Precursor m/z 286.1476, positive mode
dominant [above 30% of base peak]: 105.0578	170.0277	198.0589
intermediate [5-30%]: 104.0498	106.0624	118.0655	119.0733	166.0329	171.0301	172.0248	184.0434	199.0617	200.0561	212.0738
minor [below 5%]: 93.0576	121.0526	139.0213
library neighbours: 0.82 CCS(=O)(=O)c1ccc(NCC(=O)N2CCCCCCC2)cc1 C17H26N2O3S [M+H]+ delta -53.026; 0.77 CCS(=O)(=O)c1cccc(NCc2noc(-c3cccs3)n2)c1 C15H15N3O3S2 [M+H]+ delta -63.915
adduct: [M+H]+
candidate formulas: C12H17F2N5O (+0.7 ppm), C14H23NO3S (+1.6 ppm), C12H25F2NS2 (+2.4 ppm), C9H24ClN5OS (+4.6 ppm), C13H26Cl2FN (-8.1 ppm); 18 CHNOPSFCl formulas within 10 ppm
formula: C14H23NO3S
fragments: 198.0589 C9H12NO2S+; 170.0277 C7H8NO2S+; 105.0578 C7H7N+
smiles: CCS(=O)(=O)c1ccc(NCC(O)C(C)(C)C)cc1
instrument: Bruker timsTOF Pro 2
collision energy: 40 eV
ccs: 176.6
